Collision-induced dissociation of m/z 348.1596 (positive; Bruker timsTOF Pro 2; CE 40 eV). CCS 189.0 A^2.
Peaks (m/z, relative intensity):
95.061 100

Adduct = [M+H]+
Formula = C17H22ClN5O
Fragments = 95.061 C5H7N2+
Smiles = CN(Cc1nccn1C)c1ncc(C(=O)N2CCCCC2)cc1Cl
